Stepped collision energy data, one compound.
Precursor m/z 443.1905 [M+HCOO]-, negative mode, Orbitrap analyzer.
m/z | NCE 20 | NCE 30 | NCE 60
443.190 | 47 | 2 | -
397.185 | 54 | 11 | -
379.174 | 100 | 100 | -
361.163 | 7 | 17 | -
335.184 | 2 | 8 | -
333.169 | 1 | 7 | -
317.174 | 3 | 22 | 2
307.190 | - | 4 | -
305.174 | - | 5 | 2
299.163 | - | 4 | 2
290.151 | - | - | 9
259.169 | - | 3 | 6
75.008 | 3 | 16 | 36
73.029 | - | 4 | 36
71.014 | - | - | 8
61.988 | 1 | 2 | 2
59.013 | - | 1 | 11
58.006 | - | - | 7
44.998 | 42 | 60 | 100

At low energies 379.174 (C20H27O7-) dominates the spectrum; 44.998 (CHO2-) does so at high energies.
FORMULA: C20H30O8
CLASS: Prenol lipids / Terpene lactones
SMILES: CC1=C2CC3OC(=O)C(O)C4(O)C(C)C(O)C(O)C(C2(C)C(O)C(O)C1)C34C
